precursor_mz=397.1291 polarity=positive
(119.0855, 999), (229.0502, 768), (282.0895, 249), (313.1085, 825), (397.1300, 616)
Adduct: [M+H-H2O]+
Neutral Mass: 414.1315
Formula: C22H22O8
Precursor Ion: C22H21O7+
Np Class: Shikimates and Phenylpropanoids > Lignans > Arylnaphthalene and aryltetralin lignans
Groups: lactone, alcohol, methoxy, benzene ring
Smiles: COc1cc(C2c3cc4c(cc3C(O)C3COC(=O)C23)OCO4)cc(OC)c1OC
Main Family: Berberidaceae
Instrument: Orbitrap ID-X
Collision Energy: NCE 20%
